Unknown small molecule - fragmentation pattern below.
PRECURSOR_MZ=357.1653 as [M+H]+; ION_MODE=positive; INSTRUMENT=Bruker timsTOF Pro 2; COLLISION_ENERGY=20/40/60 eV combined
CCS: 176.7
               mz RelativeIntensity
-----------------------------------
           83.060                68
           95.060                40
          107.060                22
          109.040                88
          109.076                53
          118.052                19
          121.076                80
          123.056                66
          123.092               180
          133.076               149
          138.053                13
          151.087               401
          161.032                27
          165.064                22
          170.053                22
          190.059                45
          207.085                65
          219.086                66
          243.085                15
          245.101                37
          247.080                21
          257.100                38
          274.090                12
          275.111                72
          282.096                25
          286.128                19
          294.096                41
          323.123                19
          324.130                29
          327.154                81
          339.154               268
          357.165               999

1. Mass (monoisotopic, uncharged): 356.1572
2. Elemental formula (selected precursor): C15H20F3N6O+
3. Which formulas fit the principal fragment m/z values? 339.154 C15H18F3N6+, 151.087 C8H11N2O+, 123.092 C7H11N2+
4. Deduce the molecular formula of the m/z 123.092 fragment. C7H11N2+
5. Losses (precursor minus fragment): H2O (water) to 339.154
6. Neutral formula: C15H19F3N6O
7. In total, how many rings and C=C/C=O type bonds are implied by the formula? 8
8. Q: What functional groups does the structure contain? aniline nitrogen; imidazole; pyrimidine; trifluoromethyl
9. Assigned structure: CN(C)c1cc(C(F)(F)F)nc(NC2CCOC2c2nccn2C)n1
